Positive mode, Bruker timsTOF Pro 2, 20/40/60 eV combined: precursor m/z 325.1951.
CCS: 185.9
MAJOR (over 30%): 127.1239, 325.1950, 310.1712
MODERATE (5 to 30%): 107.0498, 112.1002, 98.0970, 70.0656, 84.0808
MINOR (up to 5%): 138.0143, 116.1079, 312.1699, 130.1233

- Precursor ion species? [M+H]+
- Precursor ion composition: C17H29N2O2S+
- What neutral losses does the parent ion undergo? CH3 (a methyl radical) to 310.1712
- What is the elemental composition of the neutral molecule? C17H28N2O2S
- How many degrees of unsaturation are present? 5
- Structure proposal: COCCN1C(C)CN(Cc2ccc(S(C)=O)cc2)CC1C
